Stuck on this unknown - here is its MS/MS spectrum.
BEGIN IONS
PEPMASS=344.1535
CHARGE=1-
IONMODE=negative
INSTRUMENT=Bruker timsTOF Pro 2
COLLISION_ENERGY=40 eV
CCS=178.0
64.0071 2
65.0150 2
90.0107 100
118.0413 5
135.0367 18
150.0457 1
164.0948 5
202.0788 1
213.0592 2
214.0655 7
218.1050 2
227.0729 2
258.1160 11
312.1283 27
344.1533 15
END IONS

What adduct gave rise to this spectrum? [M-H]-
Q: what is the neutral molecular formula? C17H20FN5O2
Please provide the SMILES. c1(N)c(C#N)c(CCCNC(=O)CCOC)nn1-c1ccc(F)cc1
